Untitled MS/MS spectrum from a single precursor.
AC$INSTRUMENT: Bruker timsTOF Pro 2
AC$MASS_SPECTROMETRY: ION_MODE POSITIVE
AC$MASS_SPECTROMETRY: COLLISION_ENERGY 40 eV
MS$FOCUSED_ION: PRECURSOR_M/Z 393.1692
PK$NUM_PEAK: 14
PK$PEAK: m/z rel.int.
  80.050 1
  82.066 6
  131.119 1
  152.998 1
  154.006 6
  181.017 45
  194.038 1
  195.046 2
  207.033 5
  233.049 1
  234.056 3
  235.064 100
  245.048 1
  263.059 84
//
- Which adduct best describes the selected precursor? [M+H]+
- Best-matching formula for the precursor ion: C19H26ClN4O3+
- Assignment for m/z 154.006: C7H5ClNO+
- Chemical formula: C19H25ClN4O3
- Please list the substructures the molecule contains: amide; aniline nitrogen; benzene ring; piperidine; aryl chloride
- Inferred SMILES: CCN(CC(=O)N(C)C)C(=O)C1CCN(c2noc3ccc(Cl)cc23)CC1
